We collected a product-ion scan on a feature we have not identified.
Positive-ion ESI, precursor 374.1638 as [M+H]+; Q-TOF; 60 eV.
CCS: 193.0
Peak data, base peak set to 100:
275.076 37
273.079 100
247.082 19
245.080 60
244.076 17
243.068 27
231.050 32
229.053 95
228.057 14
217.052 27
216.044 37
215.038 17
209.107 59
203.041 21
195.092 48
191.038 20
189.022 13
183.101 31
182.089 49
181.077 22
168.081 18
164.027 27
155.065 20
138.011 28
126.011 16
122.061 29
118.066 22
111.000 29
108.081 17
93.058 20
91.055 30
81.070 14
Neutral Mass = 373.1557
Precursor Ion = C20H25ClN3O2+
Fragments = 273.079 C15H14ClN2O+, 229.053 C13H10ClN2+, 209.107 C14H13N2+
Formula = C20H24ClN3O2
Rdbe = 10
Groups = amide, benzene ring, pyrazole, aryl chloride
Smiles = O=C(NCC1CCOC1)c1nn(-c2ccc(Cl)cc2)c2c1CCCCC2
Name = 1-(4-chlorophenyl)-N-[(oxolan-3-yl)methyl]-1H,4H,5H,6H,7H,8H-cyclohepta[c]pyrazole-3-carboxamide
